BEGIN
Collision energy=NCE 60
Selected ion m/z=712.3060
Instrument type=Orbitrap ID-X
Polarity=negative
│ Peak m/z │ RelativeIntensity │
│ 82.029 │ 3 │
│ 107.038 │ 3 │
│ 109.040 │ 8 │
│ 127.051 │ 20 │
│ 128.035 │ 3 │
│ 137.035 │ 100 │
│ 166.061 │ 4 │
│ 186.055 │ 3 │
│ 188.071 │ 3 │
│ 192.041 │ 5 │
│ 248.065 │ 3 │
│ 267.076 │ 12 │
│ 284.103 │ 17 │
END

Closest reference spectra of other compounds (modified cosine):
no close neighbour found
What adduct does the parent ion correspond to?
[M-H]-
Anyone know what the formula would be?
C32H43N9O10
Product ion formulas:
267.076 C15H11N2O3-; 192.041 C8H6N3O3-; 137.035 C6H5N2O2-; 127.051 C5H7N2O2-; 109.040 C5H5N2O-
Best-matching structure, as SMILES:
CC(=O)NC(CCCN=C(N)N)C(=O)NC(CCC(=O)O)C(=O)NC(C(=O)NC(Cc1ccccc1)C(=O)Nc1ccc([N+](=O)[O-])cc1)C(C)O
Library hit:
RETF
